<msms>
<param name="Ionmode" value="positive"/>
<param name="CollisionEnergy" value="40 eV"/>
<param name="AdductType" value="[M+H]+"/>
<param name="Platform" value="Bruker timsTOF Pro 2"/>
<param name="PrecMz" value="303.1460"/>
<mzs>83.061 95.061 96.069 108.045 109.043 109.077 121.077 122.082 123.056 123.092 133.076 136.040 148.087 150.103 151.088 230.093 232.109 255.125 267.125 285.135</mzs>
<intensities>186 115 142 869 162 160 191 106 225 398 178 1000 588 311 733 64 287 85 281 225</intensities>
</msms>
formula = C15H18N4O3
name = 2-hydroxy-6-methyl-N-[(2S,3S)-2-(1-methyl-1H-imidazol-2-yl)oxolan-3-yl]pyridine-4-carboxamide
smiles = Cc1cc(C(=O)NC2CCOC2c2nccn2C)cc(O)n1
